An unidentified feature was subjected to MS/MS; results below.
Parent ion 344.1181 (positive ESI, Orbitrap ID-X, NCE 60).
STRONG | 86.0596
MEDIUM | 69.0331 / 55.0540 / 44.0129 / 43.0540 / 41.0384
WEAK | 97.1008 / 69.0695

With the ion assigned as [M+H]+, the free molecule has mass 344.1181 - 1.0073 = 343.1108.
30 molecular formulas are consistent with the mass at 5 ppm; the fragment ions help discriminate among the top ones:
C17H23Cl2NO2 +0.7 ppm, 100%
C10H16F3N5O5 +1.4 ppm, 100%
C11H21NO11 -1.9 ppm, 100%
Equal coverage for C17H23Cl2NO2 and C11H21NO11 in the MS/MS; the formula we report is C17H23Cl2NO2 (+0.7 ppm, RDBE 6).
Peak-by-peak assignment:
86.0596 C4H8NO+, loss of C13H16Cl2O
69.0331 C4H5O+, loss of C13H19Cl2NO
55.0540 C4H7+, loss of C13H17Cl2NO2
44.0129 CH2NO+, loss of C16H22Cl2O
43.0540 C3H7+, loss of C14H17Cl2NO2
Substructures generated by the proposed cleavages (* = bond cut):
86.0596 *CCCC(=O)N*
69.0331 *CCCC(*)=O
The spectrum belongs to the C17H23Cl2NO2 compound O=C(CCCOc1ccc(Cl)cc1Cl)NC1CCCCCC1.
